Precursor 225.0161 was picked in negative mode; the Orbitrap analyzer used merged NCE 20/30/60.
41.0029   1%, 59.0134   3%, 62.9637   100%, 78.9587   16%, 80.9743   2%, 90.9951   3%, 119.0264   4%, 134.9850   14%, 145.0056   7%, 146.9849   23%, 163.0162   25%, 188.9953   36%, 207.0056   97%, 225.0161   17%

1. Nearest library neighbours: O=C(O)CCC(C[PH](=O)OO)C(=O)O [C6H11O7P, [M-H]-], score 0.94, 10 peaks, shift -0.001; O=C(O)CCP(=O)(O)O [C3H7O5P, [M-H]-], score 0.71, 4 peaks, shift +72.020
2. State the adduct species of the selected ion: [M-H]-
3. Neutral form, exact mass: 226.0242
4. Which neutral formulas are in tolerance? C9H10N2OS2 (-0.3 ppm), C7H12FO3PS (+2.2 ppm), C11H5F3O2 (-3.5 ppm), C6H11O7P (-3.8 ppm), C7H11ClO6 (-4.6 ppm); 10 CHNOPSFCl formulas within 5 ppm
5. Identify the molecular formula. C6H11O7P
6. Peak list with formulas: 207.0056 C6H8O6P-; 188.9953 C6H6O5P-; 163.0162 C5H8O4P-; 146.9849 C4H4O4P-; 62.9637 O2P-
7. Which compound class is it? Carboxylic acids and derivatives / Dicarboxylic acids and derivatives
8. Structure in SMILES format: O=C(O)CCC(CP(=O)(O)O)C(=O)O
9. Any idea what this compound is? 2-(phosphonomethyl)pentanedioic acid
